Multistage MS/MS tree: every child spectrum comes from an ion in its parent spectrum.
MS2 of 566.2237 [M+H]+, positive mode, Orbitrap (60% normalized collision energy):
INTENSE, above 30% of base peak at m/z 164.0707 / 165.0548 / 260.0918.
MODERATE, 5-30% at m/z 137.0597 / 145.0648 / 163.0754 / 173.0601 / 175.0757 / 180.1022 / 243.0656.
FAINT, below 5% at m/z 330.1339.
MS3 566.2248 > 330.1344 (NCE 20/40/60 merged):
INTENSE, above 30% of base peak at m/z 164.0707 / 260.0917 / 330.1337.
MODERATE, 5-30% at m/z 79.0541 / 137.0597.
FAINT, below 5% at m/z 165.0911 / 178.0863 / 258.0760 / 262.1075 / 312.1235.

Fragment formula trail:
C27H36NO12+ -(C9H16O7)-> C18H20NO5+
Q: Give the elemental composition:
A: C27H35NO12
Q: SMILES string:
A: C=CC1C(OC2OC(CO)C(O)C(O)C2O)OC=C(C(=O)OC)C1CC1c2cc(O)c(O)cc2CCN1C(C)=O
Q: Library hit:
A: Ipecoside
